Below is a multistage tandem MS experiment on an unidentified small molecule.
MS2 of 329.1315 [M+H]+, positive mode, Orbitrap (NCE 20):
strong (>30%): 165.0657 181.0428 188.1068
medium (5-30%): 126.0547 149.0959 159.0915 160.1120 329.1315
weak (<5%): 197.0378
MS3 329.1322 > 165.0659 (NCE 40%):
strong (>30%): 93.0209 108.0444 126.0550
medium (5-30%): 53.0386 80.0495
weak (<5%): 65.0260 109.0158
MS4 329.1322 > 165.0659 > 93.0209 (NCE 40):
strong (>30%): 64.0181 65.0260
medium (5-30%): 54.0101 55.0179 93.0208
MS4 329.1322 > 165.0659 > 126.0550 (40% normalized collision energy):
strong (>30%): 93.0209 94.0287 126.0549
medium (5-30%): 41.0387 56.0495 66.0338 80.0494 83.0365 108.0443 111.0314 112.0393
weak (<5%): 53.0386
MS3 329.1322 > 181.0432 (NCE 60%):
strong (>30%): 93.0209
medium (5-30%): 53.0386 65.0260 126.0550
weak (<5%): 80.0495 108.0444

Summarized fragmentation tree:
C18H21N2O2S+ -(C10H12O)-> C8H9N2OS+
Formula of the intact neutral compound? C18H20N2O2S
Which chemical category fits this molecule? Benzenoids > Tetralins
Assigned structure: COc1cccc(N(C)C(=S)Oc2ccc3c(c2)CCCC3)n1
Name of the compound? Liranaftate
